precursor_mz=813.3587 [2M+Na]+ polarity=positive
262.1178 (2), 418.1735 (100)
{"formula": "C22H25N3O4", "precursor_ion": "C44H50N6NaO8+", "fragments": "418.1735 C22H25N3NaO4+", "smiles": "O=C(CCCN1C(=O)NC2(CCCC2)C1=O)NC(c1ccccc1)c1ccco1", "instrument": "Bruker timsTOF Pro 2", "collision_energy": "60 eV", "ccs": "286.7"}
